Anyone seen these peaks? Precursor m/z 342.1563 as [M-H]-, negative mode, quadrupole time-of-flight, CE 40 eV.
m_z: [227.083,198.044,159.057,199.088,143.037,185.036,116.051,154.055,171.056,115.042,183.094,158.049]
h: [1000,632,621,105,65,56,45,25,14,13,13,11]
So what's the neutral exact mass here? 343.1644. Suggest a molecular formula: C17H21N5O3. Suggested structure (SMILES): C1COCCN1C(=O)C(CC)NC(=O)c1ccccc1-n1ccnn1. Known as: N-[1-(morpholin-4-yl)-1-oxobutan-2-yl]-2-(1H-1,2,3-triazol-1-yl)benzamide.
